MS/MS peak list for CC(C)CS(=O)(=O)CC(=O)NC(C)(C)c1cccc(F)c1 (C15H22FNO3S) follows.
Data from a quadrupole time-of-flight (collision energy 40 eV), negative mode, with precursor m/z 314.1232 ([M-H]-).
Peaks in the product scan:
x = [63.963,77.979,78.986,93.002,135.048]
intensity = [23,4,100,5,13]
Ion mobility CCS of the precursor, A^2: 172.9
